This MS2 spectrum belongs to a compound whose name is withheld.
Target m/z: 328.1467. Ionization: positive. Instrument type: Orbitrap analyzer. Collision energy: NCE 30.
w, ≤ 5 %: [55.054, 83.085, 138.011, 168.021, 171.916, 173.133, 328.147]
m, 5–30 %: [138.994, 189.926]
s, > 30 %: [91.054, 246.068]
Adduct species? [M+H]+
Precursor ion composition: C20H23ClNO+
Which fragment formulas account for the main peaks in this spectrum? 246.068 C14H13ClNO+, 138.994 C7H4ClO+, 91.054 C7H7+
Which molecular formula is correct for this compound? C20H22ClNO
Functional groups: amide, benzene ring, aryl chloride
SMILES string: O=C(c1ccc(Cl)cc1)N(Cc1ccccc1)C1CCCCC1
Common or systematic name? FPS-ZM1
